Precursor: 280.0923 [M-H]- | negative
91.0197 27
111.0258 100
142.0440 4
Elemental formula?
C13H16FN3OS
For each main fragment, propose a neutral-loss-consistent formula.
142.0440 C5H8N3S-, 111.0258 C6H4FO-, 91.0197 C6H3O-
For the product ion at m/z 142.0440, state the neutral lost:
C8H7FO
Structure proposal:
CC(C)c1nnc(SCCOc2ccc(F)cc2)[nH]1
Instrument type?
Bruker timsTOF Pro 2
Energy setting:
60 eV
CCS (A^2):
165.3
